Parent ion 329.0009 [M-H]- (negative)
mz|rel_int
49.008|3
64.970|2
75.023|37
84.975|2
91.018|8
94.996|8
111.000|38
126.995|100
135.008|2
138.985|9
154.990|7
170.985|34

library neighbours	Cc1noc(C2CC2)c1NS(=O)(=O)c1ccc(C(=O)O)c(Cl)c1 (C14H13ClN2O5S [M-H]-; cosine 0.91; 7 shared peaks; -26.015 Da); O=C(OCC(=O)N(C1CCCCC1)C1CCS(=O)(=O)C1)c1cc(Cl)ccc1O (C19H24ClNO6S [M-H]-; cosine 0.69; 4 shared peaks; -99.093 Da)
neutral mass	330.0077
formula	C12H11ClN2O5S
smiles	CCc1oncc1NS(=O)(=O)c1ccc(C(=O)O)c(Cl)c1
name	2-chloro-4-[(5-ethyl-1,2-oxazol-4-yl)sulfamoyl]benzoic acid
instrument	Orbitrap ID-X
collision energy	NCE 60%
